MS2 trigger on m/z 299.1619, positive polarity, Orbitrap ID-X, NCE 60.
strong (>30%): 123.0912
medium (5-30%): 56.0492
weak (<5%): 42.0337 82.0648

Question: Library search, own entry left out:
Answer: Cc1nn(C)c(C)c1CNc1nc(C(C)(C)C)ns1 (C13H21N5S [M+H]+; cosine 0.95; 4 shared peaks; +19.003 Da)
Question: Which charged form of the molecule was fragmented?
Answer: [M+H]+
Question: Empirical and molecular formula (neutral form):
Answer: C15H18N6O
Question: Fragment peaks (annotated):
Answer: 123.0912 C7H11N2+
Question: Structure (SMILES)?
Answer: Cc1nn(C)c(C)c1CC(C)c1nc(-c2cnccn2)no1
